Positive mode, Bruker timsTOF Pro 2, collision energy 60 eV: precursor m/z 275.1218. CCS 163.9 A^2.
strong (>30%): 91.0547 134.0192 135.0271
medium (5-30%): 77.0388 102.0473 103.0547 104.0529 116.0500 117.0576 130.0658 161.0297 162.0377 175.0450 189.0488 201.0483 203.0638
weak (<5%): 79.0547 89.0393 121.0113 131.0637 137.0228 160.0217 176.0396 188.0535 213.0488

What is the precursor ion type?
[M+H]+
How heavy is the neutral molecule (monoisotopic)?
274.1140
What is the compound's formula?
C15H18N2OS
State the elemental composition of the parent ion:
C15H19N2OS+
Identify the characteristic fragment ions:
77.0388 = phenyl
SMILES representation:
C1(O)CCCN(c2ncc(-c3ccccc3)s2)CC1
